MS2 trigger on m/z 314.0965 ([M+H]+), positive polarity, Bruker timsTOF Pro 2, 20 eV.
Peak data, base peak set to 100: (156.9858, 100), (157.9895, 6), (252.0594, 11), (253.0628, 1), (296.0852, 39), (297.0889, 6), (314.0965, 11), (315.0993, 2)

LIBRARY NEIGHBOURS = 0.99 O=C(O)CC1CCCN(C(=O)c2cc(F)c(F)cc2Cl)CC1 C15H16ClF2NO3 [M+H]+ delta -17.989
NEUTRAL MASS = 313.0881
CANDIDATE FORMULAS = C15H17ClFNO3 (+3.6 ppm), C10H18Cl2FN5O (+6.3 ppm), C9H12FN9OS (+7.2 ppm); 52 CHNOPSFCl formulas within 10 ppm
FORMULA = C15H17ClFNO3
SMILES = O=C(O)CCC1CCCN(C(=O)c2cc(Cl)ccc2F)C1
